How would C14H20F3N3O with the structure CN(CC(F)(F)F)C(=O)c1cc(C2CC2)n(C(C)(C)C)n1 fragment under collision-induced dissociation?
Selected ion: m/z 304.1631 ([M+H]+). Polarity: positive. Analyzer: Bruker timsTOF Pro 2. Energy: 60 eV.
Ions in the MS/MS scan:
mz	I(rel)	assignment
77.039	1000
79.018	31
79.055	28
80.050	75
90.035	319
135.056	793	C7H7N2O+
140.032	71	C4H5F3NO+
Collision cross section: 168.7
